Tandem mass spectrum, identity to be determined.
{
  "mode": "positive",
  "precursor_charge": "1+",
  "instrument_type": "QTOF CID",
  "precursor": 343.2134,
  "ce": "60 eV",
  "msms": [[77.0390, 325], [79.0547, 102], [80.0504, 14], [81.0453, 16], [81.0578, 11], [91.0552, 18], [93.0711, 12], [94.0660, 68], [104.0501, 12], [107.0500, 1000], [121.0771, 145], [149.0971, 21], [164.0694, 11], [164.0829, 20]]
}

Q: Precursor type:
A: [M+H]+
Q: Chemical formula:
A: C19H26N4O2
Q: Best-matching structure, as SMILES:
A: c1(OC(C)C)cccc(CN(C)C(=O)NC2CCc3[nH]ncc3C2)c1
